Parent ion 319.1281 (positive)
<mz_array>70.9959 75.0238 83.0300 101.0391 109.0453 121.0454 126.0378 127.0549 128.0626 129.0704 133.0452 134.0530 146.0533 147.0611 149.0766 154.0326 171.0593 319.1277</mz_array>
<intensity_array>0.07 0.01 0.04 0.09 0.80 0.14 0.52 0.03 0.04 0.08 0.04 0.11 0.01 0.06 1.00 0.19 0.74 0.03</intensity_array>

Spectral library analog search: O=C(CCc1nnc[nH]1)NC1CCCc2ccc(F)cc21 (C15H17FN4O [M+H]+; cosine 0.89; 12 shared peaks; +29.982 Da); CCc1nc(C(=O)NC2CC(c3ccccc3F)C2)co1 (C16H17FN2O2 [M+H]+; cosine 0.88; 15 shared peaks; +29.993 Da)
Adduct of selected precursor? [M+H]+
MolecularFormula: C17H19FN2OS
Label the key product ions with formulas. 171.0593 C7H11N2OS+; 154.0326 C7H8NOS+; 149.0766 C10H10F+; 121.0454 C8H6F+; 109.0453 C7H6F+
Proposed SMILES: Fc1ccccc1C1(NC(=O)Cc2csc(CC)n2)CCC1
Instrument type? Bruker timsTOF Pro 2
Collision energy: stepped 20/40/60 eV
CCS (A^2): 175.4
